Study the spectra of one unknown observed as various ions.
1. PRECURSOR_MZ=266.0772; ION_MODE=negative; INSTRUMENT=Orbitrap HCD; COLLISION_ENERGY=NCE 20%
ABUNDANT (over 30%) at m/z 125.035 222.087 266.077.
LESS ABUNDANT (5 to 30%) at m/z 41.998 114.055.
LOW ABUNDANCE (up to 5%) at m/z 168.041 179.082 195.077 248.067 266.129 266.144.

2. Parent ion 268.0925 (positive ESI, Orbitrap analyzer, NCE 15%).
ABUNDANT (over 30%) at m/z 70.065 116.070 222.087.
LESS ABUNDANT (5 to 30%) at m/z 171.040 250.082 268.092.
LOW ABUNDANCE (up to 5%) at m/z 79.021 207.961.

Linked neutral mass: 267.0845 from 266.0772 as [M-H]-; 267.0852 from 268.0925 as [M+H]+
Molecular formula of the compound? C11H13N3O5. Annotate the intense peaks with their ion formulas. from the [M+H]+ precursor, 250.082 C11H12N3O4+, 222.087 C10H12N3O3+, 116.070 C5H10NO2+, 70.065 C4H8N+. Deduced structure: Cn1c(=O)[nH]cc(C(=O)N2CCCC2C(=O)O)c1=O.
